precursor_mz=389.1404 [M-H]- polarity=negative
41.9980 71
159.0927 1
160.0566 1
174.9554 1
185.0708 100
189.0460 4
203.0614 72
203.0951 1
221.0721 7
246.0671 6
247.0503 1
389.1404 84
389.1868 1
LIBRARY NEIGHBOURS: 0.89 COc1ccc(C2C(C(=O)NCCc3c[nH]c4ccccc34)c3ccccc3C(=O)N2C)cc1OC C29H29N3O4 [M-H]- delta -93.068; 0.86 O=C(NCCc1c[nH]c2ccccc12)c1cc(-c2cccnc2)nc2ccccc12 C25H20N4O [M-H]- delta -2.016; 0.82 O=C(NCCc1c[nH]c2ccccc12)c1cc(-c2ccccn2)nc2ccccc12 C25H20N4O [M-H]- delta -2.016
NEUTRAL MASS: 390.1492
FORMULA: C22H19FN4O2
FRAGMENTS: 41.9980 CNO-
RDBE: 15
SMILES: O=C(Cn1cnc(-c2ccc(F)cc2)cc1=O)NCCc1c[nH]c2ccccc12
INSTRUMENT: Orbitrap ID-X
COLLISION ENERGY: 20% (normalized)
